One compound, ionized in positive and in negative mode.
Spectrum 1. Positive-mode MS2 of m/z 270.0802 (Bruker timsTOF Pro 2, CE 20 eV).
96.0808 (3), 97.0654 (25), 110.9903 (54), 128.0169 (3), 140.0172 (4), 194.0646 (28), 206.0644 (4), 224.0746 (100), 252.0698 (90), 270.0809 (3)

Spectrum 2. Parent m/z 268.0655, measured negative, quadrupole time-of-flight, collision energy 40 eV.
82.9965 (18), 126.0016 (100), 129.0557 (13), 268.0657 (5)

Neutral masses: 269.0729 from 270.0802 as [M+H]+; 269.0728 from 268.0655 as [M-H]-.
Question: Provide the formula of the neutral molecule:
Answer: C12H15NO4S
Question: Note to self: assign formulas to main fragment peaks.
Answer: from the [M+H]+ precursor, 252.0698 C12H14NO3S+; 224.0746 C11H14NO2S+; 194.0646 C10H12NOS+; 110.9903 C5H3OS+; 97.0654 C6H9O+
Question: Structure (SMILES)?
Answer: c1(C(=O)NCC2(C(=O)O)CCOCC2)ccsc1
